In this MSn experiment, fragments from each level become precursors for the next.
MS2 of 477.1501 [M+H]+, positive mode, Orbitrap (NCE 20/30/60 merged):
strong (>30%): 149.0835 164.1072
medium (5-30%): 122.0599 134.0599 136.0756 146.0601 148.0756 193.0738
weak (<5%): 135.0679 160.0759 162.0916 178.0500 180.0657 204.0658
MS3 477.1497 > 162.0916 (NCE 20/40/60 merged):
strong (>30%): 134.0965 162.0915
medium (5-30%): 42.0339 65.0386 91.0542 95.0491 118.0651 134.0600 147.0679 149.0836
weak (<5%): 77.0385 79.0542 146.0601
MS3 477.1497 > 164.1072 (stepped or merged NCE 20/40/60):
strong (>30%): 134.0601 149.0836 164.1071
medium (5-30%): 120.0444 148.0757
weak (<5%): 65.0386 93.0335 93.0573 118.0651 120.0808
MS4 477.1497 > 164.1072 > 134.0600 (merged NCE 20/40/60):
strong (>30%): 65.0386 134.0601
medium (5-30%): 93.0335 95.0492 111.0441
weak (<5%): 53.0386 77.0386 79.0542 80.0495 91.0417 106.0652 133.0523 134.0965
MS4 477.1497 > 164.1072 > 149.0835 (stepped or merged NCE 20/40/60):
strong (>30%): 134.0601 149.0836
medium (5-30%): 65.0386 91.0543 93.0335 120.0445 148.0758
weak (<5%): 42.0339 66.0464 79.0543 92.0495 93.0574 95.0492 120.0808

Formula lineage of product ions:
C22H25N2O10+ -(C12H13NO9)-> C10H12NO+
C22H25N2O10+ -(C12H11NO9)-> C10H14NO+ -(C2H6)-> C8H8NO+
C22H25N2O10+ -(C12H11NO9)-> C10H14NO+ -(CH3)-> C9H11NO+
Which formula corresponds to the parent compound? C22H24N2O10. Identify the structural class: Tetracarboxylic acids and derivatives. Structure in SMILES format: O=C(O)CN(CC(=O)O)c1ccccc1OCCOc1ccccc1N(CC(=O)O)CC(=O)O. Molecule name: BAPTA.
